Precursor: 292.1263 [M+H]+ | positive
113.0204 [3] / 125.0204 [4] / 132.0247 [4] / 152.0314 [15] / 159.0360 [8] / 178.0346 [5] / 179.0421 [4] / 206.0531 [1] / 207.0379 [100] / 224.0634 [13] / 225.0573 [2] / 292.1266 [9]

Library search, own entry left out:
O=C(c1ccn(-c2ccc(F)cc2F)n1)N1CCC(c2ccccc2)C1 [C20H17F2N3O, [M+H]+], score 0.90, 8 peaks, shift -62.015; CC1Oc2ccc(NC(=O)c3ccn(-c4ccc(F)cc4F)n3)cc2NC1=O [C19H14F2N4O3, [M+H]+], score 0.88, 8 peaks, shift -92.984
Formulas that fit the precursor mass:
C15H15F2N3O (+2.4 ppm), C10H15F6N3 (+6.9 ppm), C12H19F2N3OS (-9.2 ppm); 25 CHNOPSFCl formulas within 10 ppm
Provide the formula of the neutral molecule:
C15H15F2N3O
Annotate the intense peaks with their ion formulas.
224.0634 C10H8F2N3O+, 207.0379 C10H5F2N2O+, 178.0346 C9H4F2N2+
Calculate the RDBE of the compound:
9
Annotated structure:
O=C(NC1CCCC1)c1ccn(-c2ccc(F)cc2F)n1
Instrument:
Bruker timsTOF Pro 2
Collision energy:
stepped 20/40/60 eV
Collision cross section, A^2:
167.8
